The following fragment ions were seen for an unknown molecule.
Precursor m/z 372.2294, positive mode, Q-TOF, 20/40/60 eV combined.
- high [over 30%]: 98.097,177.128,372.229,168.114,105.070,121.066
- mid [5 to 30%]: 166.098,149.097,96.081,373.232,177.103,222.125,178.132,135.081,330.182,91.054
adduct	[M+H]+
formula	C21H29N3O3
smiles	Cc1ccc(C(C)C)c(OC(C)C(=O)N2CCCCCC2c2ncon2)c1
